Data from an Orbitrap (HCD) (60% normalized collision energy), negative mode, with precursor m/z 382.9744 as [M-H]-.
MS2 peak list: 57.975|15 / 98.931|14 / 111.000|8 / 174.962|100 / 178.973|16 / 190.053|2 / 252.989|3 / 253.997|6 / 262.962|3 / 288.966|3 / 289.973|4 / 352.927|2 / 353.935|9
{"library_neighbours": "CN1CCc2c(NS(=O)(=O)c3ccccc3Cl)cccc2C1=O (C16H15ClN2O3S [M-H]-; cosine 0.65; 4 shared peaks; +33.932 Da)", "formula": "C15H13ClN2O2S3", "fragments": "353.935 C13H7ClN2O2S3-, 174.962 C6H4ClO2S-, 111.000 C6H4Cl-", "rdbe": "10", "name": "2-CHLORO-N-[2-(ETHYLSULFANYL)-1,3-BENZOTHIAZOL-6-YL]BENZENE-1-SULFONAMIDE", "smiles": "CCSc1nc2ccc(NS(=O)(=O)c3ccccc3Cl)cc2s1"}
